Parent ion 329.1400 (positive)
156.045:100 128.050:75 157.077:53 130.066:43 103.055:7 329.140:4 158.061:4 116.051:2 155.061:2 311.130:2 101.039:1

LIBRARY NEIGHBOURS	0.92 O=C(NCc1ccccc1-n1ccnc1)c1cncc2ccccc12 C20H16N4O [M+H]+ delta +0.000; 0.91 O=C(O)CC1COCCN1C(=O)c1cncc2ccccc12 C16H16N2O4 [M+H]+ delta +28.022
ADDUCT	[M+H]+
CANDIDATE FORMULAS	C20H16N4O (+1.0 ppm), C10H14F2N10O (+2.2 ppm), C15H22FN2O3P (-7.6 ppm), C17H26ClO2P (-9.7 ppm); 52 CHNOPSFCl formulas within 10 ppm
FORMULA	C20H16N4O
PRECURSOR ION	C20H17N4O+
NAME	N-{[2-(1H-imidazol-1-yl)phenyl]methyl}quinoline-5-carboxamide
SMILES	O=C(NCc1ccccc1-n1ccnc1)c1cccc2ncccc12
INSTRUMENT	Bruker timsTOF Pro 2
COLLISION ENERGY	40 eV
CCS	181.9
